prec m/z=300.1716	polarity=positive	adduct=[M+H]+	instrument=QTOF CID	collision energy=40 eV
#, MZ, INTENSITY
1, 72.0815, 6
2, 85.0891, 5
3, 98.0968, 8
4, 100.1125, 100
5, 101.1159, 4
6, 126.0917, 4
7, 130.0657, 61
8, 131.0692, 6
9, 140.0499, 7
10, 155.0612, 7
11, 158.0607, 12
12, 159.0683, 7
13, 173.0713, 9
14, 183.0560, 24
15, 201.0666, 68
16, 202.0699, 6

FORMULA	C17H21N3O2
SMILES	C=C(C)CN(CC)C(=O)NCc1cc(=O)[nH]c2ccccc12
